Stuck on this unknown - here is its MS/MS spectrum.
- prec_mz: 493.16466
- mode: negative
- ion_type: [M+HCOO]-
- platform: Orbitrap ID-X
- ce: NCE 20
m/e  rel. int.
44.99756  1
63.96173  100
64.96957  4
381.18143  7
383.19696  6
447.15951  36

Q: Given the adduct [M+HCOO]-, what is the neutral mass? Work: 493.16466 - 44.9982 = 448.1665 Da.
Taking C22H28N2O6S from the 119 candidates at 5 ppm (-0.8 ppm error, RDBE 10).
Fragment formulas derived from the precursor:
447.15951 C22H27N2O6S-, loss of formic acid from the adduct (CH2O2)
383.19696 C22H27N2O4-, loss of CH2O4S
381.18143 C22H25N2O4-, loss of CH4O4S
Fragment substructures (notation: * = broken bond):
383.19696 *CCCN(*)c1ccc(NC(=O)c2cc(OCC)c(OCC)c(OCC)c2)cc1
381.18143 *CCCN(*)c1ccc(NC(=O)c2cc(OCC)c(OCC)c(OCC)c2)cc1
These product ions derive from O(CC)c1c(OCC)cc(C(=O)Nc2ccc(N3CCCS3(=O)=O)cc2)cc1OCC, molecular formula C22H28N2O6S.
